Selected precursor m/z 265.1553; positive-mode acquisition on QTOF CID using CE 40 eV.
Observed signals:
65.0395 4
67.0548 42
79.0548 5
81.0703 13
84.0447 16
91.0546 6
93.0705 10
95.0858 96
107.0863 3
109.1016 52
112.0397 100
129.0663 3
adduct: [M+H]+
precursor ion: C14H21N2O3+
formula: C14H20N2O3
rdbe: 6
smiles: COc1cc(CNC(=O)CC2CC3CCC2C3)on1
